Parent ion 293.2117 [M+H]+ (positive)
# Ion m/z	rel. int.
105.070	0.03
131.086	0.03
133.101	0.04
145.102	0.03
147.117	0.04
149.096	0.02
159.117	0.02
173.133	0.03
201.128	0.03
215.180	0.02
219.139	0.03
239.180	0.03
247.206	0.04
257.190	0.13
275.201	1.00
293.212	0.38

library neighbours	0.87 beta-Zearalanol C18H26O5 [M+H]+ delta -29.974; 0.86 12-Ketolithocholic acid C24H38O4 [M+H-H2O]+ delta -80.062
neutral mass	292.2038
formula	C18H28O3
precursor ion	C18H29O3+
instrument	Orbitrap ID-X
collision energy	NCE 20%
